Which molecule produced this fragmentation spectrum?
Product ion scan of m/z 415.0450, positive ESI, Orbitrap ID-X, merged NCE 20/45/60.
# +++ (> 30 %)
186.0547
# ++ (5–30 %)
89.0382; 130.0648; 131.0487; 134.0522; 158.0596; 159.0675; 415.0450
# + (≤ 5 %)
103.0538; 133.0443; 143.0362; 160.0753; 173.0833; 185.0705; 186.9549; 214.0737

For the [M+H]+ case the neutral comes to 415.0450 - 1.0073 = 414.0377 Da.
Allowing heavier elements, C20H16BrFN2O2 fits at -0.5 ppm (RDBE 13).
Assigned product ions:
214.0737 C12H10N2O2+, loss of C8H7BrF
186.0547 C11H8NO2+, loss of C9H9BrFN
160.0753 C10H10NO+, loss of C10H7BrFNO
159.0675 C10H9NO+, loss of C10H8BrFNO
158.0596 C10H8NO+, loss of C10H9BrFNO
134.0522 C9H7F+, loss of C11H10BrN2O2
130.0648 C9H8N+, loss of C11H9BrFNO2
103.0538 C8H7+, loss of C12H10BrFN2O2
89.0382 C7H5+, loss of C13H12BrFN2O2
Bond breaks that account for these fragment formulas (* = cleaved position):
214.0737 *C(*)NC(=O)c1cn(C)c(=O)c2ccccc12
186.0547 *C(=O)c1cn(C)c(=O)c2ccccc12
160.0753 *c1cn(C)c(=O)c2ccccc12
159.0675 *c1cn(C)c(=O)c2ccccc12
Output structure Cn1cc(C(=O)NC2CC2c2ccc(Br)c(F)c2)c2ccccc2c1=O, formula C20H16BrFN2O2.
